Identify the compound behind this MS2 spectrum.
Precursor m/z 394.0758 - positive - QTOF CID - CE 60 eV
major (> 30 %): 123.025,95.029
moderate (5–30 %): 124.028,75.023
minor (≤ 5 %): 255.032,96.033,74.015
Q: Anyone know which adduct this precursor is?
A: [M+H]+
Q: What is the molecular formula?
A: C21H13ClFN3O2
Q: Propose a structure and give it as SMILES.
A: O=C(Nc1cc(Cl)ccc1-c1nc2ccccc2[nH]c1=O)c1ccc(F)cc1
